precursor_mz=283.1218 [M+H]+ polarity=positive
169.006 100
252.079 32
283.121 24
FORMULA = C14H19ClN2O2
FRAGMENTS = 252.079 C13H15ClNO2+, 169.006 C8H6ClO2+
SMILES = CNC1CCCN(C(=O)c2c(Cl)cccc2OC)C1
INSTRUMENT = Bruker timsTOF Pro 2
COLLISION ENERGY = 20 eV
